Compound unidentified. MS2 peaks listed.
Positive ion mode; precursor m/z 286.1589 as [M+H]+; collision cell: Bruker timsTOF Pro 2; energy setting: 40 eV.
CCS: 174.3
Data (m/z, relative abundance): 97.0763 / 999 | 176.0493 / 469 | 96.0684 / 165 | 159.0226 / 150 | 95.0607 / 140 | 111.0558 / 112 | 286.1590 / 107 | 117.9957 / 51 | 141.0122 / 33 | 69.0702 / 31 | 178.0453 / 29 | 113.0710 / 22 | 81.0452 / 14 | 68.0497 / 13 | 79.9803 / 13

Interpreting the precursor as [M+H]+ gives M = 286.1589 - 1.0073, i.e. 285.1516 Da.
Formula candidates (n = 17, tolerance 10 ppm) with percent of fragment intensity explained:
C11H17F2N7 +1.0 ppm, 88%
C13H23N3O2S +1.8 ppm, 100%
C8H18F3N7O -3.0 ppm, 55%
C13H20FN3O3 +9.7 ppm, 67%
For C13H23N3O2S, m/z 117.9957 corresponds to C3H4NO2S+; C11H17F2N7 offers no such fragment.
Looks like C13H23N3O2S is the answer: fragments fit, +1.8 ppm, RDBE 4.
Can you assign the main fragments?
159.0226 C5H7N2O2S+, loss of C8H17N
141.0122 C5H5N2OS+, loss of C8H19NO
117.9957 C3H4NO2S+, loss of C10H20N2
97.0763 C5H9N2+, loss of C8H15NO2S
96.0684 C5H8N2+, loss of C8H16NO2S
95.0607 C5H7N2+, loss of C8H17NO2S
69.0702 C5H9+, loss of C8H15N3O2S
Portions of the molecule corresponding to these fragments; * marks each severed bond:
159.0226 *S(=O)(=O)c1cn(C)nc1C
97.0763 *c1cn(C)nc1C
96.0684 *c1cn(C)nc1C
95.0607 *c1cn(C)nc1C
Record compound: N-(cycloheptylmethyl)-1,3-dimethyl-1H-pyrazole-4-sulfonamide [C13H23N3O2S] C1CCCCC(CNS(=O)(=O)c2cn(C)nc2C)C1
